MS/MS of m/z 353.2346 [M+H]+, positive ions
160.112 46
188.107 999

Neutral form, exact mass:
352.2263
Formula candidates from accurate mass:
C21H28N4O (+2.9 ppm), C21H36S2 (+4.2 ppm), C16H28F4N4 (+6.6 ppm); 26 CHNOPSFCl formulas within 10 ppm
State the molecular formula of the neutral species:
C21H28N4O
Sum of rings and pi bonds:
10
Which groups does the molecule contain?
amide, aniline nitrogen, benzene ring, piperidine, pyrazole
Predicted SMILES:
Cc1cc(C2CCCN(C(=O)c3ccc(N4CCCCC4)cc3)C2)[nH]n1
MS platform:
Bruker timsTOF Pro 2
Which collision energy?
40 eV
Collision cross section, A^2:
193.4
